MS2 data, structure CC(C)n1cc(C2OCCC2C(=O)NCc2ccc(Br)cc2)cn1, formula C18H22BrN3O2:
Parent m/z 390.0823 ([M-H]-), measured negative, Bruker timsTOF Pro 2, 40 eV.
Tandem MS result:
- 78.919:100
- 107.060:16
- 108.046:15
- 108.082:24
- 149.107:62
- 161.111:28
- 252.002:32
Collision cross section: 188.2
